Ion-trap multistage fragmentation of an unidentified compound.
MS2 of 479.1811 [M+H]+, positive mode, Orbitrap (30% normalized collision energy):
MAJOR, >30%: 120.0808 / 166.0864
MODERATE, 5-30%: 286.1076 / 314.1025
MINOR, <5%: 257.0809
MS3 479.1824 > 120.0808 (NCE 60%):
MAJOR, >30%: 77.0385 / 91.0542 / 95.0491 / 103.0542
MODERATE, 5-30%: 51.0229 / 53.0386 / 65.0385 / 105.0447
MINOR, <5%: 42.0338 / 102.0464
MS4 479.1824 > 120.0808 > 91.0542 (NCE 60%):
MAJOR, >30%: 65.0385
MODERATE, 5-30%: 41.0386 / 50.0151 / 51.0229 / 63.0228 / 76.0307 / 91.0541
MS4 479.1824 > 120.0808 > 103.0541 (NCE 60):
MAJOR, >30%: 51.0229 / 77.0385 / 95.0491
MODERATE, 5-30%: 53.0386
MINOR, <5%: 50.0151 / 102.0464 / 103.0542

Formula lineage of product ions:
C26H27N2O7+ -(C18H17NO7)-> C8H10N+ -(CH3N)-> C7H7+
C26H27N2O7+ -(C18H17NO7)-> C8H10N+ -(H3N)-> C8H7+
{"formula": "C26H26N2O7", "smiles": "O=C(COc1ccc2c3c(c(=O)oc2c1)CCCC3)NCC(=O)NC(Cc1ccccc1)C(=O)O", "name": "EiM07-17378"}
